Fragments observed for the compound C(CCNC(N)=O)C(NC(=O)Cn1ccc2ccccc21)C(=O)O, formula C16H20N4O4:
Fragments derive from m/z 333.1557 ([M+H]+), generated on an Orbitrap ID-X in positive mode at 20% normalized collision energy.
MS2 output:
```text
[70.0651, 4] C4H8N+
[114.0550, 3] C5H8NO2+
[116.0706, 3] C5H10NO2+
[127.0866, 5] C6H11N2O+
[130.0652, 37] C9H8N+
[270.1237, 23] C15H16N3O2+
[272.1395, 5] C15H18N3O2+
[316.1294, 100] C16H18N3O4+
```
